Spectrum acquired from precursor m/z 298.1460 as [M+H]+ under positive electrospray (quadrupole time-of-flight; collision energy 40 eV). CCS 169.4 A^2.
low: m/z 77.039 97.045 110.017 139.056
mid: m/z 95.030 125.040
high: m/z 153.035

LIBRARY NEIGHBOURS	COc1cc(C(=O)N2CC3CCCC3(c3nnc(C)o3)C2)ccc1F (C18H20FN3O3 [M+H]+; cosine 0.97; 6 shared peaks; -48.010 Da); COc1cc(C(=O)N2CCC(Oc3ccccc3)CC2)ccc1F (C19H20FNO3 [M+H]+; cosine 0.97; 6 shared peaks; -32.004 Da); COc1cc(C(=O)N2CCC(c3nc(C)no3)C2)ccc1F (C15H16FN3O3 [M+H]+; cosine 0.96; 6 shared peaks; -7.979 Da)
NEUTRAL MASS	297.1376
CANDIDATE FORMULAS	C8H20FN7O2S (+1.4 ppm), C15H20FNO4 (+3.7 ppm), C15H21ClFN3 (-7.0 ppm), C18H19NO3 (+7.5 ppm); 23 CHNOPSFCl formulas within 10 ppm
FORMULA	C15H20FNO4
FRAGMENTS	153.035 C8H6FO2+; 125.040 C7H6FO+; 95.030 C6H4F+
SMILES	COc1cc(C(=O)N2CCC(OCCO)CC2)ccc1F
NAME	2-{[1-(4-fluoro-3-methoxybenzoyl)piperidin-4-yl]oxy}ethan-1-ol
